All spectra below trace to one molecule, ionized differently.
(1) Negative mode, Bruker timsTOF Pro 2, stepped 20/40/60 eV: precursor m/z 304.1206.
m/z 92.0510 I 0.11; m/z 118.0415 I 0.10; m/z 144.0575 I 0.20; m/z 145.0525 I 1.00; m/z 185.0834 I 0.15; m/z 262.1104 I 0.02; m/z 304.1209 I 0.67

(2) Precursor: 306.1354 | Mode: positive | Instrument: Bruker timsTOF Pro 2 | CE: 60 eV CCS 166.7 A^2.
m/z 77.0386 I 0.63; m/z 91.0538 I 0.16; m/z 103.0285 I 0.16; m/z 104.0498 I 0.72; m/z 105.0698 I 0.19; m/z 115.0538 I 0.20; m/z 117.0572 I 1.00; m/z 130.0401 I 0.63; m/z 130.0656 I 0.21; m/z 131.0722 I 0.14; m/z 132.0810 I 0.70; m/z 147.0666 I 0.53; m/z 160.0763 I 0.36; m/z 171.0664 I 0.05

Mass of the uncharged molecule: 305.1279 from 304.1206 as [M-H]-, 305.1281 from 306.1354 as [M+H]+.
{"formula": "C17H15N5O", "fragments": "from the [M-H]- precursor, 185.0834 C10H9N4-; 145.0525 C7H5N4-; 144.0575 C8H6N3-; 92.0510 C6H6N-", "smiles": "O=C1CC(Nc2ccc3nccnc3n2)CN1c1ccccc1"}
